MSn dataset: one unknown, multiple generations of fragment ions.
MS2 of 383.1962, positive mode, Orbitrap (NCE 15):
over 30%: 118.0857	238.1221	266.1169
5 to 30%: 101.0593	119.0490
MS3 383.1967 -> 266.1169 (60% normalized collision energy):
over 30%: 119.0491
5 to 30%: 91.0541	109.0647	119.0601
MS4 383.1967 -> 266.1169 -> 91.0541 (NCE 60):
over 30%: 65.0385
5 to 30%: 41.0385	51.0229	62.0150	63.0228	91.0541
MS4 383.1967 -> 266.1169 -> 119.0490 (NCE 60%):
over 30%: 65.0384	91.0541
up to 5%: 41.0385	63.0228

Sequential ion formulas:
C22H27N2O4+ -(C5H11NO2)-> C17H16NO2+ -(C10H9NO2)-> C7H7+
C22H27N2O4+ -(C5H11NO2)-> C17H16NO2+ -(C9H9NO)-> C8H7O+
Q: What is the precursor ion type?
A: [M+H]+
Q: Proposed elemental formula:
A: C22H26N2O4
Q: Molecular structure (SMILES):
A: C(CCC(=O)OC)NC(=O)C(Cc1ccccc1)NC(=O)c1ccc(C)cc1
